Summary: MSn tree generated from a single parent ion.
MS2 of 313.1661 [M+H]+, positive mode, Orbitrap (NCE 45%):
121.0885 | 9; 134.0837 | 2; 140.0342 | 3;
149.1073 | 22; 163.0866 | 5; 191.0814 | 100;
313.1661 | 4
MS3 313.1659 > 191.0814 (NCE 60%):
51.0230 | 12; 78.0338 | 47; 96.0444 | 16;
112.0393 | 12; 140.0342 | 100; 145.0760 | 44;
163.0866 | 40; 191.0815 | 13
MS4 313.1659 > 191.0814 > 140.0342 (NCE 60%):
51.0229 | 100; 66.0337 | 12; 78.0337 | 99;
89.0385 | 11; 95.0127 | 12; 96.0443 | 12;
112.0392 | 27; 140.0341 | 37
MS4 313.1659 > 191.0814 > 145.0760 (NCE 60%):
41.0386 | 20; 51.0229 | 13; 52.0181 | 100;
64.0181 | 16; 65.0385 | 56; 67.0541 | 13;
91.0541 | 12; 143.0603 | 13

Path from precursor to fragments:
C17H21N4O2+ -(C7H10N2)-> C10H11N2O2+ -(CH2O2)-> C9H9N2+
{"formula": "C17H20N4O2", "smiles": "CCc1cc(N2CCN(c3ccc(C(=O)O)cn3)CC2)ccn1"}
